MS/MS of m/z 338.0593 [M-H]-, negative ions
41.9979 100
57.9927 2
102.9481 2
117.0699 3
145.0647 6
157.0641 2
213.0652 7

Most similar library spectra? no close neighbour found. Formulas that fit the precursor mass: C18H6FN7 (-0.9 ppm), C17H10FN3O4 (+3.1 ppm), C17H13N3O3S (-3.5 ppm), C17H10F5NO (-5.0 ppm); 50 CHNOPSFCl formulas within 5 ppm. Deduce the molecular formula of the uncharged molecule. C17H13N3O3S. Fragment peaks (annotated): 117.0699 C9H9-, 41.9979 CNO-. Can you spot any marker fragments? 41.9979 = cyanate. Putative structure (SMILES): Cc1ccc2c(C)c(C(=O)Nc3nonc3-c3cccs3)oc2c1. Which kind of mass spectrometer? Orbitrap ID-X. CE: NCE 60.
